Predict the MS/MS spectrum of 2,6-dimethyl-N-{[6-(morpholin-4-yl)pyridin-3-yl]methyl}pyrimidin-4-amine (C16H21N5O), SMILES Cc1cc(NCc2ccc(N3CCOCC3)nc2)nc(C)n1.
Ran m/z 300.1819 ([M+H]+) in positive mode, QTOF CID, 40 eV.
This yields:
Abundant, over 30%: m/z 177.1030 [C10H13N2O+]
Less abundant, 5 to 30%: m/z 85.0524,106.0657,132.0690 [C8H8N2+]
Low abundance, up to 5%: m/z 133.0764 [C8H9N2+],147.0924 [C9H11N2+]
